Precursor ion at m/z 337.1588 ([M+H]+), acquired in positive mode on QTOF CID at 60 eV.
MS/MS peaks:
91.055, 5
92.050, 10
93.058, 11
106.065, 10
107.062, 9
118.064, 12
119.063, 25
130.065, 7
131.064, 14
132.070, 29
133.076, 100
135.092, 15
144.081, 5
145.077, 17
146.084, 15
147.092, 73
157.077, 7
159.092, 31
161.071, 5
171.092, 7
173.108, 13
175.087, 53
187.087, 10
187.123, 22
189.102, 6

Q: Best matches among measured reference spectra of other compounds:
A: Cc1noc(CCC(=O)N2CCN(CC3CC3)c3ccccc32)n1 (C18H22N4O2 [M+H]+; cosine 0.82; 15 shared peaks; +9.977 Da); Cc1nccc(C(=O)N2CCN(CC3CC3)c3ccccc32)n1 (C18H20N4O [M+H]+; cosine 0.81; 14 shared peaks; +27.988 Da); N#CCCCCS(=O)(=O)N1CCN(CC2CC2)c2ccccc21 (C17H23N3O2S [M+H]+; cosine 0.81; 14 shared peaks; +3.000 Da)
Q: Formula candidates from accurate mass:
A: C17H24N2O3S (+2.3 ppm), C17H27ClF2S (+7.5 ppm), C15H23F3N2OS (+9.5 ppm); 51 CHNOPSFCl formulas within 10 ppm
Q: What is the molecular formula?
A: C17H24N2O3S
Q: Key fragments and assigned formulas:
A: 175.087 C10H11N2O+, 147.092 C9H11N2+, 133.076 C8H9N2+
Q: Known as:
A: 1-[4-(cyclopropylmethyl)-1,2,3,4-tetrahydroquinoxalin-1-yl]-2-(propane-1-sulfonyl)ethan-1-one
Q: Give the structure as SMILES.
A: CCCS(=O)(=O)CC(=O)N1CCN(CC2CC2)c2ccccc21
